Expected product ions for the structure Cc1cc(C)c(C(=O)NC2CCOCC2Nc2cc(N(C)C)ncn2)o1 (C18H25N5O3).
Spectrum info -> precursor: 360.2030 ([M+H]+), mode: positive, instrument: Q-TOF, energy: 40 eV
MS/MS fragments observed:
strong (>30%): 123.0445 221.1407 264.1460 342.1940
medium (5-30%): 83.0494 139.0987 151.0988 163.0988 191.1301 193.1093 203.1299 360.2042
Ion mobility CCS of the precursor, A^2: 189.9
